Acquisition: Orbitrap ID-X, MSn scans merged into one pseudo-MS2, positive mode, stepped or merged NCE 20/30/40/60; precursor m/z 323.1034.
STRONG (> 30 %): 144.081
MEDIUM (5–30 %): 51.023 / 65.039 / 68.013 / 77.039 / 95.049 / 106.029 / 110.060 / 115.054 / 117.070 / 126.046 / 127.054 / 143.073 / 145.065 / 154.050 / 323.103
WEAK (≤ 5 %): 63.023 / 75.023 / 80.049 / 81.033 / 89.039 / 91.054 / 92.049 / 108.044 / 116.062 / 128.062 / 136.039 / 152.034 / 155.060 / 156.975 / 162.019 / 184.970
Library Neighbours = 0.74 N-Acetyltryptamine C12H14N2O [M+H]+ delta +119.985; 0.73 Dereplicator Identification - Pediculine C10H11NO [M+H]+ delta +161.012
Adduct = [M+H]+
Candidate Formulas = C10H16ClFN6O3 (+1.5 ppm), C19H10N6 (-1.8 ppm), C18H14N2O4 (+2.4 ppm); 31 CHNOPSFCl formulas within 5 ppm
Formula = C18H14N2O4
Precursor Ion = C18H15N2O4+
Fragments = 154.050 C7H8NO3+, 144.081 C10H10N+, 127.054 C10H7+
Diagnostic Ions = 77.039 = phenyl
Rdbe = 13
Smiles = O=C(Nc1cc(O)cc(C(=O)O)c1)Nc1ccc2ccccc2c1
Name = FzM1.8
